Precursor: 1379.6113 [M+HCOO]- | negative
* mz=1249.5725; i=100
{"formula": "C63H98O30", "class": "Triterpenoids", "np_class": "Terpenoids / Triterpenoids / Oleanane triterpenoids", "name": "Tubeimoside II", "smiles": "CC1OC2OC3C(OCC(O)C3O)OC(=O)C34CCC(C)(C)CC3C3=CCC5C6(C)CC(O)C(OC7OC(CO)C(O)C(O)C7OC7OCC(OC(=O)CC(C)(O)CC(=O)OC1C(OC1OCC(O)C(O)C1O)C2O)C(O)C7O)C(C)(CO)C6CCC5(C)C3(C)CC4O", "main_family": "Cucurbitaceae", "instrument": "Orbitrap ID-X", "collision_energy": "NCE 20"}
